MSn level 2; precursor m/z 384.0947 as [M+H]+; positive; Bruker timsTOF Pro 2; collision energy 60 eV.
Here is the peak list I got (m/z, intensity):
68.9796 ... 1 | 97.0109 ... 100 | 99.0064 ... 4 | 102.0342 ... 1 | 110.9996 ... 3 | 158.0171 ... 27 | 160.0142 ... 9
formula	C17H19ClFN3O2S
smiles	CCN(CC(=O)NCc1cccs1)CC(=O)Nc1cc(Cl)ccc1F
